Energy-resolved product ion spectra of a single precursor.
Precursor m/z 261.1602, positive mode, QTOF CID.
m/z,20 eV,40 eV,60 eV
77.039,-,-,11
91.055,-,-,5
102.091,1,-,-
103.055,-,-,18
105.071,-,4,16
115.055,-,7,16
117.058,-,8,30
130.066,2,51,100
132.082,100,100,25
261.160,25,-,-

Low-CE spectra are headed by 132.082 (C9H10N+); high-CE spectra are headed by 130.066 (C9H8N+).
Q: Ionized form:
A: [M+H]+
Q: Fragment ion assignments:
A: 132.082 C9H10N+, 130.066 C9H8N+, 117.058 C8H7N+, 115.055 C9H7+, 105.071 C8H9+, 103.055 C8H7+, 77.039 C6H5+
Q: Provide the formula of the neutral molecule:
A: C15H20N2O2
Q: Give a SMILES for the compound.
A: O=C(NC1CCOCC1)C1Cc2ccccc2CN1
